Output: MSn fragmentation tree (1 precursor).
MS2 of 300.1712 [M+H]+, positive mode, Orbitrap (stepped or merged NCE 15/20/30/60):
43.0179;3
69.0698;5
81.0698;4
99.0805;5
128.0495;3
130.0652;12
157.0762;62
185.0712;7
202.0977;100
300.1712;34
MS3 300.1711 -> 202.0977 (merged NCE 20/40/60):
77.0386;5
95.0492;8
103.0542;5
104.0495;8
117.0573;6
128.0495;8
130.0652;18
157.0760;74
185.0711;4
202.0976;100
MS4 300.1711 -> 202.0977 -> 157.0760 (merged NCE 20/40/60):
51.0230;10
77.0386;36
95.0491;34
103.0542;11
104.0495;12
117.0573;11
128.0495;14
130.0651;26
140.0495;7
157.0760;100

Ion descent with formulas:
C17H22N3O2+ -(C6H10O)-> C11H12N3O+ -(CH3NO)-> C10H9N2+
FORMULA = C17H21N3O2
SMILES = CC1(NC(=O)Cc2cnn(-c3ccccc3)c2)CCOCC1
